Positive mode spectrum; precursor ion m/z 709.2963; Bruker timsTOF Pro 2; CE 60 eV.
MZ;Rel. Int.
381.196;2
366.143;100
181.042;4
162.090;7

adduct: [2M+Na]+
formula: C18H21N3O4
smiles: Cc1nc(-c2cccc(C(=O)N3CCCCC3CCC(=O)O)c2)no1
